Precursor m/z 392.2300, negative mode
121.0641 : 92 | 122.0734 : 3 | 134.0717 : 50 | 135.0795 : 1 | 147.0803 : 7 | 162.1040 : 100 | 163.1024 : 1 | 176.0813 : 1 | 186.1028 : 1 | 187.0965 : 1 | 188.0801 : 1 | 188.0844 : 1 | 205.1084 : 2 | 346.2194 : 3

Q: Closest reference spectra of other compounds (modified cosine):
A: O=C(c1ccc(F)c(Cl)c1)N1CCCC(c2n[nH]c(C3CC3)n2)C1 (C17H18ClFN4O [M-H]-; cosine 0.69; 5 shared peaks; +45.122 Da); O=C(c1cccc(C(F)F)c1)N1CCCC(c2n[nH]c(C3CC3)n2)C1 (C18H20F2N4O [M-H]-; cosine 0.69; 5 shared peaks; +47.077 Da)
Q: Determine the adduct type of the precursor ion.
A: [M+HCOO]-
Q: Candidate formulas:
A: C18H29N5O2 (-0.9 ppm), C16H34N3O3P (-5.7 ppm), C16H28F3N5 (+6.1 ppm), C18H34FNO2S (+6.8 ppm); 10 CHNOPSFCl formulas within 10 ppm
Q: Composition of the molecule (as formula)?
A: C18H29N5O2
Q: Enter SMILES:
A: CC(C)(CN1CCOCC1)NC(=O)C1CCc2nnc(C3CC3)n2C1
Q: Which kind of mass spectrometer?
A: Bruker timsTOF Pro 2
Q: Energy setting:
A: 60 eV
Q: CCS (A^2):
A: 196.7
